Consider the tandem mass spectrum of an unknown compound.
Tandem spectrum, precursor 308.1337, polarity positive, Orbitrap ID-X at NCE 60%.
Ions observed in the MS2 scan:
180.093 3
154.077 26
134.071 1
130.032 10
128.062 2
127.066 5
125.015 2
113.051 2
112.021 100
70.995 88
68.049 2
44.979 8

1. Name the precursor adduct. [M+H]+
2. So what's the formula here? C14H18FN5S
3. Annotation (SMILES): c1sc(C)nc1CN1CCN(c2ncnc(C)c2F)CC1
